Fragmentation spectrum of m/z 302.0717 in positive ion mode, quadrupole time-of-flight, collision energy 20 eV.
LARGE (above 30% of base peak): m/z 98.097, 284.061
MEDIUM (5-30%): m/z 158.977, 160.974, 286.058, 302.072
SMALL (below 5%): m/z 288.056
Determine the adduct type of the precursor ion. [M+H]+
Possible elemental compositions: C10H18ClFNO4P (-0.6 ppm), C14H17Cl2NO2 (+2.6 ppm), C9H11N5O7 (-4.7 ppm); 52 CHNOPSFCl formulas within 10 ppm
Determine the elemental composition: C14H17Cl2NO2
Determine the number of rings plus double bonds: 6
Any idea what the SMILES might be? CN(CC(O)C1CC1)C(=O)Cc1ccc(Cl)c(Cl)c1
Identified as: N-(2-cyclopropyl-2-hydroxyethyl)-2-(3,4-dichlorophenyl)-N-methylacetamide
